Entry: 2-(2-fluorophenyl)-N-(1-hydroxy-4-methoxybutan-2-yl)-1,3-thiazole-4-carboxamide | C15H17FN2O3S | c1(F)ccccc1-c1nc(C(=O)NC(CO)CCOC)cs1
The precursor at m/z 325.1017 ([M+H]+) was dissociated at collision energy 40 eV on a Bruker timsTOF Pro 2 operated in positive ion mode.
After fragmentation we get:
<pre>
134.041[4],
178.013[16],
205.024[40],
206.008[100],
219.039[2],
224.018[4],
247.035[2]
</pre>
CCS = 172.7
